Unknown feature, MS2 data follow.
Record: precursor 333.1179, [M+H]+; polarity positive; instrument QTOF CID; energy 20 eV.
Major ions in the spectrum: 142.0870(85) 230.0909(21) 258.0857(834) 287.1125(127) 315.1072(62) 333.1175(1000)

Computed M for [M+H]+: 333.1179 - 1.0073 = 332.1106
Q: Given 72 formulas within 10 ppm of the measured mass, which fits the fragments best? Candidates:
C13H15F3N4O3 +3.0 ppm, 100%
C11H12N10O3 +3.7 ppm, 100%
C15H16N4O5 -4.4 ppm, 100%
Candidates C13H15F3N4O3 and C11H12N10O3 explain the spectrum equally; C13H15F3N4O3 is correct (+3.0 ppm, RDBE 7).
Proposed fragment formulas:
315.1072 C13H14F3N4O2+, loss of water (H2O)
287.1125 C12H14F3N4O+, loss of formic acid (or H2O + CO) (CH2O2)
258.0857 C11H11F3N3O+, loss of glycine (C2H5NO2)
142.0870 C7H12NO2+, loss of C6H4F3N3O
Substructure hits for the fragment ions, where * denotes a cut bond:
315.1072 *C(=O)CN1CCCCC(Nc2ccc(C(F)(F)F)nn2)C1=O
287.1125 *CN1CCCCC(Nc2ccc(C(F)(F)F)nn2)C1=O
258.0857 *CCCCC(Nc1ccc(C(F)(F)F)nn1)C(*)=O
The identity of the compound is O=C(O)CN1CCCCC(Nc2ccc(C(F)(F)F)nn2)C1=O, formula C13H15F3N4O3.
Closely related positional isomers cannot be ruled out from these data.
